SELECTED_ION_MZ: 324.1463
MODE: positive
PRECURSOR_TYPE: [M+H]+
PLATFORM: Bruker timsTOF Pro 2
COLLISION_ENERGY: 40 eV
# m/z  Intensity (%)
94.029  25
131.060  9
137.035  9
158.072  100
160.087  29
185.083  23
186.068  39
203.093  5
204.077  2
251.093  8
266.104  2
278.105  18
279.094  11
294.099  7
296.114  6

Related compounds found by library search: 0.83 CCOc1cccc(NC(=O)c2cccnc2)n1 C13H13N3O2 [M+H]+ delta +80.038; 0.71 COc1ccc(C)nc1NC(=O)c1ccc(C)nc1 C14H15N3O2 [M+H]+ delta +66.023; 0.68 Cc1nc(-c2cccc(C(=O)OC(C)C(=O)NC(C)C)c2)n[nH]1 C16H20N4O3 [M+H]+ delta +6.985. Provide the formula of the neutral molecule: C17H17N5O2. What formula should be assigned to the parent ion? C17H18N5O2+. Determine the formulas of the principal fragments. 294.099 C15H12N5O2+; 278.105 C15H12N5O+; 186.068 C10H8N3O+; 185.083 C10H9N4+; 160.087 C9H10N3+; 158.072 C9H8N3+; 137.035 C6H5N2O2+; 94.029 C5H4NO+. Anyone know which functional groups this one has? amide, pyridine, pyrazole. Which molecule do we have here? N-(6-ethoxypyridin-2-yl)-5-(1-methyl-1H-pyrazol-4-yl)pyridine-3-carboxamide. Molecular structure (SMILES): CCOc1cccc(NC(=O)c2cncc(-c3cnn(C)c3)c2)n1.
